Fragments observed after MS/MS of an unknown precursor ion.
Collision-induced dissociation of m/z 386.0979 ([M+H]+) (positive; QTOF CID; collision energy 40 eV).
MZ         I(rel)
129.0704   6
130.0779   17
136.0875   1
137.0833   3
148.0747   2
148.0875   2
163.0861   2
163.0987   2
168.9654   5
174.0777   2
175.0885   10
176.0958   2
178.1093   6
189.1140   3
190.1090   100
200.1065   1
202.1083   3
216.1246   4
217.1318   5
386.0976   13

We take [M+H]+, so the intact neutral weighs 386.0979 - 1.0073 = 385.0906 Da.
The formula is C18H20BrN5 (+1.1 ppm, RDBE 11).
Here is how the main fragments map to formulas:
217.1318 C11H15N5+, loss of C7H6Br
190.1090 C9H12N5+, loss of C9H9Br
178.1093 C8H12N5+, loss of C10H9Br
130.0779 C10H10+, loss of C8H11BrN5
129.0704 C10H9+, loss of C8H12BrN5
The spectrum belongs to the C18H20BrN5 compound CC(C)c1cc(N2CC(Cc3ccccc3Br)C2)n2ncnc2n1.
